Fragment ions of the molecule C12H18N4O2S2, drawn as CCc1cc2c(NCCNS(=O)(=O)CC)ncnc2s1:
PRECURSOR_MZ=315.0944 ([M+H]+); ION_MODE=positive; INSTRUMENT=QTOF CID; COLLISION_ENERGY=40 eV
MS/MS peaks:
192.059	999	C9H10N3S+
180.059	760	C8H10N3S+
193.067	724
206.075	702	C10H12N3S+
164.041	397	C8H8N2S+
191.051	205
315.095	173	C12H19N4O2S2+
194.064	163
179.058	128
223.101	104	C10H15N4S+
163.033	81	C8H7N2S+
136.043	74	C4H10NO2S+
208.072	48
195.063	47
182.056	46
178.044	38	C8H8N3S+
Ion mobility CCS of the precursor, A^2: 169.6
